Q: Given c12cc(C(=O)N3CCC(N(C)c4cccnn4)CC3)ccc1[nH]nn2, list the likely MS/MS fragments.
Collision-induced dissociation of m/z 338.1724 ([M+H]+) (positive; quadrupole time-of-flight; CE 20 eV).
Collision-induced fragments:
# major [30-100%]
338.174
# moderate [5-30%]
193.146	310.167	146.036	229.109	110.072	201.103
# minor [0-5%]
84.082	227.094
CCS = 178.1
